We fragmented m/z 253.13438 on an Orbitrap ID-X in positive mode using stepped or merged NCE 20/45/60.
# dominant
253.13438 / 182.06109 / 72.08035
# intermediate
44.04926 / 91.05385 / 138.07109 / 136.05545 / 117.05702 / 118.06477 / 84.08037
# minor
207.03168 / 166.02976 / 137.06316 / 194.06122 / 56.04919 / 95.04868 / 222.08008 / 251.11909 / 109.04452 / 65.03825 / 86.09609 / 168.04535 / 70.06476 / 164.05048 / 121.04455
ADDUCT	[M+H]+
FORMULA	C13H17FN2O2
NAME	4-(4-ethylpiperazin-1-yl)-3-fluorobenzoic acid
SMILES	CCN1CCN(c2ccc(C(=O)O)cc2F)CC1
